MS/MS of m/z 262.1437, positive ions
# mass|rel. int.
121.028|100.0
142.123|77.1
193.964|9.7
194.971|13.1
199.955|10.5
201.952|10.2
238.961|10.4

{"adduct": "[M+H-H2O]+", "formula": "C15H21NO4", "fragments": "142.123 C8H16NO+; 121.028 C7H5O2+", "smiles": "O=C(O)CCCCCCCNC(=O)c1ccccc1O", "name": "Salcaprozic acid", "instrument": "Orbitrap ID-X", "collision_energy": "NCE 20%"}
